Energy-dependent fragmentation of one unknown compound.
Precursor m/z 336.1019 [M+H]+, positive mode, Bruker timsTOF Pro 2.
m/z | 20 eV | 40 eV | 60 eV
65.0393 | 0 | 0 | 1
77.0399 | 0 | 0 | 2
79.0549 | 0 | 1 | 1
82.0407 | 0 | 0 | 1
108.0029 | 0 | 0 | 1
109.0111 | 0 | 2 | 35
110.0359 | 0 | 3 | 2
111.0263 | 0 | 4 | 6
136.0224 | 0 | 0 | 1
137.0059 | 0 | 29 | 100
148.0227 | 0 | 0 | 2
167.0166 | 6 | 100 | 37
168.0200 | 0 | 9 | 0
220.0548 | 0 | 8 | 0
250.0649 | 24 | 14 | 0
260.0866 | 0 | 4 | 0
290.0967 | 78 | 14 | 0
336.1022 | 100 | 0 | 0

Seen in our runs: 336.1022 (C15H18N3O4S+) tops the low-energy scan, 137.0059 (C7H5OS+) tops the high-energy scan.
Q: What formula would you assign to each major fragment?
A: 290.0967 C14H16N3O2S+, 250.0649 C11H12N3O2S+, 167.0166 C8H7O2S+, 137.0059 C7H5OS+, 109.0111 C6H5S+
Q: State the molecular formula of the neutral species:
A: C15H17N3O4S
Q: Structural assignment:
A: CC(C)(C(=O)O)n1cc(NC(=O)c2cc3c(s2)CCOC3)cn1
